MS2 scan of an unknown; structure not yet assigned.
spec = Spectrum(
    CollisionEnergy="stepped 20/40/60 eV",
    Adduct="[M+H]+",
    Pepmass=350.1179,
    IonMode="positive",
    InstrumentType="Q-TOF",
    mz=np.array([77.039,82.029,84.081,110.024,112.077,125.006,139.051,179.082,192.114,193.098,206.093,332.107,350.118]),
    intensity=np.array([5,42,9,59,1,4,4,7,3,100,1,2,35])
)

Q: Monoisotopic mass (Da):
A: 349.1096
Q: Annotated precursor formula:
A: C16H20N3O4S+
Q: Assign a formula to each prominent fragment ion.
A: 193.098 C10H13N2O2+; 110.024 C5H4NO2+; 82.029 C4H4NO+
Q: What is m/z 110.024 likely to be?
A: C5H4NO2+
Q: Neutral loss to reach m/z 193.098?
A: C6H7NO2S
Q: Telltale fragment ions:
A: 84.081 = tetrahydropyridinium (piperidine type); 77.039 = phenyl
Q: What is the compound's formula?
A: C16H19N3O4S
Q: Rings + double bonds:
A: 9
Q: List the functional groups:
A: amide, sulfonamide, benzene ring, piperidine
Q: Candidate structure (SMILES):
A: Cc1cc(C(=O)N2CCCC(NS(=O)(=O)c3ccccc3)C2)on1
Q: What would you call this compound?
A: N-[1-(3-methyl-1,2-oxazole-5-carbonyl)piperidin-3-yl]benzenesulfonamide
